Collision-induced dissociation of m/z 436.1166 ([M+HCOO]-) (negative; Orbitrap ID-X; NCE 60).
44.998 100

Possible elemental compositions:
C10H20ClF2N7O5 (+0.4 ppm), C16H20F3N3O3S (+1.7 ppm), C15H19F2N3O7 (-1.8 ppm), C14H22F5N3S2 (+2.2 ppm); 70 CHNOPSFCl formulas within 5 ppm
Deduce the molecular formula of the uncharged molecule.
C16H20F3N3O3S
Structure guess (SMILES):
O=C(NC1CCN(C(=O)CC(F)(F)F)CC1)c1csc(C2CCCO2)n1
